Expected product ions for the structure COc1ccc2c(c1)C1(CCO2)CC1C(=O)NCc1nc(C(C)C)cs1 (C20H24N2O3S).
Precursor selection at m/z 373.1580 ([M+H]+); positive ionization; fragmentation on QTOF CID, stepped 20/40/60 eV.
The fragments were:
strong (>30%): 189.092 217.087 373.159
medium (5-30%): 129.071 140.054 157.076 161.061 174.068
CCS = 195.5
